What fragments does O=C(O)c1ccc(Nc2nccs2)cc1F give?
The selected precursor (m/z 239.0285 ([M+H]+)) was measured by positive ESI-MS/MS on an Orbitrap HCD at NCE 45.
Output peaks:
S [30-100%] | 58.995 / 74.006 / 131.061 / 175.033 [C9H7N2S+] / 193.023 [C9H6FN2S+] / 195.039 [C9H8FN2S+] / 239.029 [C10H8FN2O2S+]
M [5-30%] | 99.001 [C3H3N2S+] / 110.040 [C6H5FN+] / 111.048 [C6H6FN+] / 122.040 [C7H5FN+] / 134.006 / 135.048 / 148.022 / 149.051 / 154.012 / 162.059 / 174.025 [C9H6N2S+] / 194.031 [C9H7FN2S+] / 221.018 [C10H6FN2OS+]
